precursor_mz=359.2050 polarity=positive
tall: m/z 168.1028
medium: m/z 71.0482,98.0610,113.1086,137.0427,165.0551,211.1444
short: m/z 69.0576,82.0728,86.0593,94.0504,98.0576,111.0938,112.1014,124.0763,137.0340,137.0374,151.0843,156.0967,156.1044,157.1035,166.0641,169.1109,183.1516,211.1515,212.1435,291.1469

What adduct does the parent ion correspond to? [M+Na]+. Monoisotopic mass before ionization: 336.2161. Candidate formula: C17H28N4O3. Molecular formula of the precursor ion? C17H28N4NaO3+. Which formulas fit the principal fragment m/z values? 168.1028 C9H14NO2+; 156.1044 C8H14NO2+; 113.1086 C6H13N2+; 112.1014 C6H12N2+; 98.0610 C5H8NO+. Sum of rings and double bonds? 6. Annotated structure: C1CCOC1C(=O)N1CCCN(Cc2noc(C(C)(C)C)n2)CC1. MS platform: Bruker timsTOF Pro 2. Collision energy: 40 eV. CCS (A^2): 185.0.
